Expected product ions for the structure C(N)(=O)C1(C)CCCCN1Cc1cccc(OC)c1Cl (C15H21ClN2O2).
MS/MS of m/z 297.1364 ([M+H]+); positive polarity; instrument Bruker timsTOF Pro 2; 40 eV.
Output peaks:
Large (above 30% of base peak): 155.0263. Medium (5-30%): 252.1155 / 125.0156 / 105.0339. Small (below 5%): 98.0969 / 91.0547.
CCS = 166.0
